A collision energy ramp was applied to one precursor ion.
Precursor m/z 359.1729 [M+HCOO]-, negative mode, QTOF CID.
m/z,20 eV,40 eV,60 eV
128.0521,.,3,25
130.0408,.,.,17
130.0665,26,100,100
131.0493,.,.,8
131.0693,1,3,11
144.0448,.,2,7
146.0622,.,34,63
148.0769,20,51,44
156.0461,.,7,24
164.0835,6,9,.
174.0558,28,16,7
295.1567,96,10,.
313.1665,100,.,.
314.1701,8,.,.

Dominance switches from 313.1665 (C17H21N4O2-) to 130.0665 (C9H8N-) across the collision energy range.
Fragment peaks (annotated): 313.1665 C17H21N4O2-, 295.1567 C17H19N4O-, 174.0558 C10H8NO2-, 156.0461 C10H6NO-, 148.0769 C9H10NO-, 146.0622 C9H8NO-, 130.0665 C9H8N-, 130.0408 C7H4N3-
Empirical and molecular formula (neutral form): C17H22N4O2
Top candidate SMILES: CC(C)Cn1cc(NC(=O)NC2c3ccccc3CC2O)cn1
